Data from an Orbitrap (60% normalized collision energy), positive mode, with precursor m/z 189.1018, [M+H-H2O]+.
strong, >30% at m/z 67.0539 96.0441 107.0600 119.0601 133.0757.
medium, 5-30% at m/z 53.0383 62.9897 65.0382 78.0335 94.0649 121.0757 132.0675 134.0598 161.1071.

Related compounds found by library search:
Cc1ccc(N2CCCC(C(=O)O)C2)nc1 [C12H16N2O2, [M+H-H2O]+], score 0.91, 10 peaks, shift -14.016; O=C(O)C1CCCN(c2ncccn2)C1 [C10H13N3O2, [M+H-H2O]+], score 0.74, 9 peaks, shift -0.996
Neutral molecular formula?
C11H14N2O2
SMILES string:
O=C(O)C1CCCN(c2ccccn2)C1
